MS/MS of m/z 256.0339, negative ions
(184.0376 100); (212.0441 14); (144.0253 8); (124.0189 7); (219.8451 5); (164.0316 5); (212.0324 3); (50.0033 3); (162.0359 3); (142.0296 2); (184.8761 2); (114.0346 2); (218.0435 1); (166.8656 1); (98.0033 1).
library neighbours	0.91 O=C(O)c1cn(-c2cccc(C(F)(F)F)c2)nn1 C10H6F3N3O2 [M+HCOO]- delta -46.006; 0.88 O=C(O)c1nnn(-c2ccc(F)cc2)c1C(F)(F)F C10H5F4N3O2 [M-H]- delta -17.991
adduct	[M-H]-
candidate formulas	C10H6F3N3O2 (-0.1 ppm), C11H10F2NO2P (-2.1 ppm), C7H7F4N3O3 (-4.6 ppm); 17 CHNOPSFCl formulas within 5 ppm
formula	C10H6F3N3O2
fragments	212.0441 C9H5F3N3-
rdbe	8
groups	carboxylic acid; benzene ring; trifluoromethyl
smiles	n1nn(-c2ccccc2)c(C(F)(F)F)c1C(=O)O
instrument	Orbitrap ID-X, MSn scans merged into one pseudo-MS2
collision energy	NCE 15/20/40/60 merged
